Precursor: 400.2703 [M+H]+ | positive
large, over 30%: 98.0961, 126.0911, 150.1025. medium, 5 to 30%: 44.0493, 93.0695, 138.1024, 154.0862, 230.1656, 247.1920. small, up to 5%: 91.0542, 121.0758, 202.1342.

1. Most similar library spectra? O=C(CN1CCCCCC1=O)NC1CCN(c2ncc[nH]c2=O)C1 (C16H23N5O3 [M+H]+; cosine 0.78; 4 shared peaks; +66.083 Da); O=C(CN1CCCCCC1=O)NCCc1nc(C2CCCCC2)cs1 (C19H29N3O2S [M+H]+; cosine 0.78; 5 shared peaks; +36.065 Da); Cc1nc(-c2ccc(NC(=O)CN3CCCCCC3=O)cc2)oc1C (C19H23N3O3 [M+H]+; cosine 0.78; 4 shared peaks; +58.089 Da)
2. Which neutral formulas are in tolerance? C22H41NOS2 (+0.2 ppm), C22H33N5O2 (-1.0 ppm), C19H39F2NO3S (+2.9 ppm); 17 CHNOPSFCl formulas within 5 ppm
3. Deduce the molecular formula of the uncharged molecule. C22H33N5O2
4. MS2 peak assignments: 230.1656 C14H20N3+; 150.1025 C8H12N3+; 138.1024 C7H12N3+; 126.0911 C7H12NO+; 98.0961 C6H12N+
5. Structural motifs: amide, lactam, pyrrolidine, pyrimidine
6. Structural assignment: CCc1nc(C)cc(N2CCC3(NC(=O)CN4CCCCCC4=O)CCCC23)n1
7. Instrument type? Orbitrap ID-X
8. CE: 60% (normalized)
